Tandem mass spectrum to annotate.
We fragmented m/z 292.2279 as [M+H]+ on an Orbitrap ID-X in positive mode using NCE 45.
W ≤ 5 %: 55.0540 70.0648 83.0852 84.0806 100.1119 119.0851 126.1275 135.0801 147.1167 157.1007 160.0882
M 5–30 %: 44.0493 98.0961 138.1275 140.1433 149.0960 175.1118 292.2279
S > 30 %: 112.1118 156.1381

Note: [M+H]+ assumed; M = 292.2279 - 1.0073 = 291.2206 Da.
Exam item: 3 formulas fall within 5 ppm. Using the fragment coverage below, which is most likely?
C11H29N7S +0.4 ppm, 72%
C15H30FNO3 -1.2 ppm, 76%
C18H29NO2 +2.7 ppm, 99%
The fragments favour C18H29NO2 (+2.7 ppm; RDBE 5).
Assigned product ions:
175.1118 C12H15O+, loss of C6H15NO
156.1381 C9H18NO+, loss of C9H12O
138.1275 C9H16N+, loss of C9H14O2
112.1118 C7H14N+, loss of C11H16O2
98.0961 C6H12N+, loss of C12H18O2
Portions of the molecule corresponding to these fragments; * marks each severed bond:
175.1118 *CC(*)COc1cc(C)cc(C)c1C
156.1381 *CC(O)CN1CCCCC1C
138.1275 *CC(*)CN1CCCCC1C
112.1118 *CN1CCCCC1C
Compound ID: 3-(2-Methyl-1-piperidyl)-1-(2,3,5-trimethylphenoxy)-2-propanol; molecular formula C18H29NO2; SMILES Cc1cc(C)c(C)c(OCC(O)CN2CCCCC2C)c1
